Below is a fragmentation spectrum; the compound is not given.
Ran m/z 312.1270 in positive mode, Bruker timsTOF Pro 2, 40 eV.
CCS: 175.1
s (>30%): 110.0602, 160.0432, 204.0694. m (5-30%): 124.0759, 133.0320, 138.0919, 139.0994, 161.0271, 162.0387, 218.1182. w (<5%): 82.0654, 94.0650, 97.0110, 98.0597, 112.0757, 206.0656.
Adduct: [M+H]+
Formula: C15H21NO4S
Smiles: Cc1cccc(OCCNC(=O)CC2CCS(=O)(=O)C2)c1
Name: 2-(1,1-dioxo-1lambda6-thiolan-3-yl)-N-[2-(3-methylphenoxy)ethyl]acetamide
